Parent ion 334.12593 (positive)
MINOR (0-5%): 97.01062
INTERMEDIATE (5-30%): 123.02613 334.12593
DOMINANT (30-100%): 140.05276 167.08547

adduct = [M+H-H2O]+
candidate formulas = C21H21NO2S (-0.2 ppm), C12H23FN5O2PS (-0.5 ppm), C18H19F2NO4 (+2.9 ppm), C12H21N3O9 (+4.1 ppm); 34 CHNOPSFCl formulas within 5 ppm
formula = C21H21NO2S
fragments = 167.08547 C13H11+, 140.05276 C7H10NS+, 123.02613 C7H7S+
smiles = Cc1ccsc1C(O)CNC(=O)C(c1ccccc1)c1ccccc1
instrument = Orbitrap ID-X
collision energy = NCE 20
